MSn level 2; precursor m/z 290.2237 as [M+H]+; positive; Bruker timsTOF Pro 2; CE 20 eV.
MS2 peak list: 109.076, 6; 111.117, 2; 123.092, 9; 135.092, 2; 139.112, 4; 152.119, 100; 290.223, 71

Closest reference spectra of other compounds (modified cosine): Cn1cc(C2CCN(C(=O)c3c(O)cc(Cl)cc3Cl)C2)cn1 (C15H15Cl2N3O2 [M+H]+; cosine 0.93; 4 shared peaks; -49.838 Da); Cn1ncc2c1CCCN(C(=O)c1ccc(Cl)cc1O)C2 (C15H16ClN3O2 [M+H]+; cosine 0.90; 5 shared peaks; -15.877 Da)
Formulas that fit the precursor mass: C14H28FN3O2 (-0.5 ppm), C15H32NO2P (-2.2 ppm), C17H27N3O (+3.5 ppm), C14H31N3OS (-8.2 ppm), C10H24FN9 (+8.8 ppm); 6 CHNOPSFCl formulas within 10 ppm
Which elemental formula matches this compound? C17H27N3O
Which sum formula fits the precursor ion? C17H28N3O+
Fragment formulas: 152.119 C8H14N3+; 123.092 C7H11N2+; 109.076 C6H9N2+
Structure, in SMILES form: CC1Cc2[nH]ncc2CN(C(=O)CC2CCCCC2C)C1
Compound: 1-{7-methyl-1H,4H,5H,6H,7H,8H-pyrazolo[4,3-c]azepin-5-yl}-2-(2-methylcyclohexyl)ethan-1-one
